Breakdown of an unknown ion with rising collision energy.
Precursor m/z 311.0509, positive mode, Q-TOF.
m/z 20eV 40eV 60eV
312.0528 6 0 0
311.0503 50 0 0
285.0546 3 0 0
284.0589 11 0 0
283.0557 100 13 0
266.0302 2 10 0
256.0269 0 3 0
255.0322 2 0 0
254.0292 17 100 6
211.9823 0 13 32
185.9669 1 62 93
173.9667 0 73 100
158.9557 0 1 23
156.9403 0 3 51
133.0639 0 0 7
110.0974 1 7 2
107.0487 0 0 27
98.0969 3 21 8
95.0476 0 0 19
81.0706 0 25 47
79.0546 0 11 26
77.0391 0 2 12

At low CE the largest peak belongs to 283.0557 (C11H16BrN4+); by high CE, 173.9667 (C4H5BrN3+) is largest.
- Identify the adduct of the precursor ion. [M+H]+
- For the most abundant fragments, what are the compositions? 283.0557 C11H16BrN4+; 254.0292 C10H13BrN3+; 211.9823 C7H7BrN3+; 185.9669 C5H5BrN3+; 173.9667 C4H5BrN3+; 158.9557 C4H4BrN2+; 156.9403 C4H2BrN2+; 107.0487 C7H7O+
- Formula: C12H15BrN4O
- Known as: 4-(5-bromopyrimidin-2-yl)-decahydroquinoxalin-2-one
- Molecular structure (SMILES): O=C1CN(c2ncc(Br)cn2)C2CCCCC2N1
